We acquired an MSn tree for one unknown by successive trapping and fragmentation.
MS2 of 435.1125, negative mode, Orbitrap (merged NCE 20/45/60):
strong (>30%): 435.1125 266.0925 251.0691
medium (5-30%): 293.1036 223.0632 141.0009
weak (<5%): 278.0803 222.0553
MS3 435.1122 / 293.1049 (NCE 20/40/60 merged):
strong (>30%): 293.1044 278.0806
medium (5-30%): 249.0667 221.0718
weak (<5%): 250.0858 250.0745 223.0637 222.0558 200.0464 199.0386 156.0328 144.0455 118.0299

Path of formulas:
C22H19N4O4S-, minus C6H6O2S gives C16H13N4O2-
ADDUCT	[M-H]-
FORMULA	C22H20N4O4S
SMILES	O=S(=O)(c1ccccc1)N1CCc2nc3cc(-c4ccc(OC)cc4)[nH]n3c(=O)c2C1
